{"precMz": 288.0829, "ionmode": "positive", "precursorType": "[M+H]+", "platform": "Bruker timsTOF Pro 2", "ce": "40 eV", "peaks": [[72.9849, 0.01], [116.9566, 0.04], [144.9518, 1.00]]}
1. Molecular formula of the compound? C13H18ClNO2S
2. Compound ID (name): 1-(2-chlorothiophene-3-carbonyl)-6,6-dimethylazepan-4-ol
3. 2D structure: C1N(C(=O)c2ccsc2Cl)CCC(O)CC1(C)C
